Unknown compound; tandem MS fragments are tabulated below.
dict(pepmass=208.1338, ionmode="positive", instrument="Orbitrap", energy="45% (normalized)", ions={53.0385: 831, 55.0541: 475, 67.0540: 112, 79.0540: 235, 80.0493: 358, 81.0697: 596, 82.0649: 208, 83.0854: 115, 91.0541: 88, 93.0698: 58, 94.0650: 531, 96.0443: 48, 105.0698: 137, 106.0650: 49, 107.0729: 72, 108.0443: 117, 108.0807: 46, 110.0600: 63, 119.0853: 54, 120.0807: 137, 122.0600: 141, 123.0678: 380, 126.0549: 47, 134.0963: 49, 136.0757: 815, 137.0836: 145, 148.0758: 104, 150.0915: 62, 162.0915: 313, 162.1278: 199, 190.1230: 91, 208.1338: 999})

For [M+H]+ the neutral molecule weighs 208.1338 - 1.0073 = 207.1265.
Only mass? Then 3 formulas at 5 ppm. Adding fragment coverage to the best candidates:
C5H17N7S -0.4 ppm, 24%
C9H18FNO3 -2.6 ppm, 9%
C12H17NO2 +2.9 ppm, 100%
Second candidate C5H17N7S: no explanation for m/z 136.0757. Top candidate C12H17NO2: C8H10NO+.
Highest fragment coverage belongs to C12H17NO2, which deviates by +2.9 ppm and has RDBE 5.
How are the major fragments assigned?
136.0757 C8H10NO+, loss of C4H8O
94.0650 C6H8N+, loss of C6H10O2
81.0697 C6H9+, loss of C6H9NO2
55.0541 C4H7+, loss of C8H11NO2
53.0385 C4H5+, loss of C8H13NO2
Parts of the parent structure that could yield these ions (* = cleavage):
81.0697 *C1CCCCC1
Which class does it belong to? Organoheterocyclic compounds > Pyridines and derivatives > Hydropyridines
Answer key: Ciclopirox (C12H17NO2); SMILES Cc1cc(C2CCCCC2)n(O)c(=O)c1
